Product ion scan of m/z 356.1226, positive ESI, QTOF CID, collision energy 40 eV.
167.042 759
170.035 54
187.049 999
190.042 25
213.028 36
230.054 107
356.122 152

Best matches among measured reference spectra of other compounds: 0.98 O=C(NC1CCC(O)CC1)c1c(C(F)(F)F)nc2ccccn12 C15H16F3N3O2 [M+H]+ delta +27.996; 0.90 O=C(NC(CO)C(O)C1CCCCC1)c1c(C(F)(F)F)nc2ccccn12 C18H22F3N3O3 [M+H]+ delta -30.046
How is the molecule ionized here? [M+H]+
Which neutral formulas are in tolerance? C16H16F3N3O3 (+2.7 ppm), C21H16F3NO (-8.7 ppm), C16H22ClN3O2S (+9.0 ppm), C17H22ClNO5 (-9.4 ppm); 86 CHNOPSFCl formulas within 10 ppm
Assigned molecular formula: C16H16F3N3O3
What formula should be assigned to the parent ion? C16H17F3N3O3+
Peak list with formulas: 230.054 C9H7F3N3O+; 187.049 C8H6F3N2+; 170.035 C9H4N3O+
Predicted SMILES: O=C(O)C1CCC(NC(=O)c2c(C(F)(F)F)nc3ccccn23)CC1
